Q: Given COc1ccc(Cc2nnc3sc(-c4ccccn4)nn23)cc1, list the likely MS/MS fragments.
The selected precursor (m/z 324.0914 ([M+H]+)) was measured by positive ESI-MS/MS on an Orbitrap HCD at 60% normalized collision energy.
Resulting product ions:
abundant [over 30%] | 83.9898 121.0644
less abundant [5 to 30%] | 56.9790 78.0334 96.0440 105.0443 122.0055
low abundance [up to 5%] | 91.0538 216.0336
